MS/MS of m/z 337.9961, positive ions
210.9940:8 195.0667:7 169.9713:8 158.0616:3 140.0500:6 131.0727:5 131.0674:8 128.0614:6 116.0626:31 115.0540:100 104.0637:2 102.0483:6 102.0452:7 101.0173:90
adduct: [M+H]+
formula: C13H12BrN3OS
precursor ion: C13H13BrN3OS+
groups: amide, benzene ring, aryl bromide
smiles: Cc1nnsc1C(=O)NC1(c2cccc(Br)c2)CC1
instrument: Bruker timsTOF Pro 2
collision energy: 60 eV
ccs: 240.4
